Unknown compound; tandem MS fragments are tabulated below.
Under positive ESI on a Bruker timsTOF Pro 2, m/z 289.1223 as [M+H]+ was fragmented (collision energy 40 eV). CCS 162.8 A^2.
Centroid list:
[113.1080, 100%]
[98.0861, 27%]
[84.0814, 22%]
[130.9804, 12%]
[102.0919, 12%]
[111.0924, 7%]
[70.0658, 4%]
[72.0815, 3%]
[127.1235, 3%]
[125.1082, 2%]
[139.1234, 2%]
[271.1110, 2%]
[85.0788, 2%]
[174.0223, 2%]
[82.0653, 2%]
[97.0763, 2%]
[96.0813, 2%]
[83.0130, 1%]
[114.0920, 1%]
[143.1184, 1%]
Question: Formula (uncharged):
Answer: C12H20N2O4S
Question: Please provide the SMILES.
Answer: c1ccoc1S(=O)(=O)N1CCN(CC(C)O)CC1C
